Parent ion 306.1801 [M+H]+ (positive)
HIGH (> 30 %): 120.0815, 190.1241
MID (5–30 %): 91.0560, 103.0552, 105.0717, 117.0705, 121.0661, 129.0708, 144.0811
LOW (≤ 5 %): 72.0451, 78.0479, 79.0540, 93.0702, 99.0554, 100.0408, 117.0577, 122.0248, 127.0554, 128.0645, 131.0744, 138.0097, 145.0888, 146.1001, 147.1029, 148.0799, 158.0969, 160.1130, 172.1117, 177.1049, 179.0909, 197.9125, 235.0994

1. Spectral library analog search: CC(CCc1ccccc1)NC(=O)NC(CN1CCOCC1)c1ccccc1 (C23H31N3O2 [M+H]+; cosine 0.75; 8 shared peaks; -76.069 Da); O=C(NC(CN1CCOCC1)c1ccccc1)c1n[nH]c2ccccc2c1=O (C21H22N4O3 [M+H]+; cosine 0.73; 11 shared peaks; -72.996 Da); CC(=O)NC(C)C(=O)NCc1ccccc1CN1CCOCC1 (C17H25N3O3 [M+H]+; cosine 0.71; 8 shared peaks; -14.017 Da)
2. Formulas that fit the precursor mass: C9H20FN9O2 (+1.4 ppm), C16H26ClF2N (+2.1 ppm), C16H23N3O3 (-3.7 ppm); 17 CHNOPSFCl formulas within 10 ppm
3. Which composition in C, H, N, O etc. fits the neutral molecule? C16H23N3O3
4. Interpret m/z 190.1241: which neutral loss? C4H8N2O2
5. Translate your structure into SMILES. O=C(CNC(C)=O)NC(CN1CCOCC1)c1ccccc1
6. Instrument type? Bruker timsTOF Pro 2
7. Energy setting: 40 eV
8. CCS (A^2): 261.3
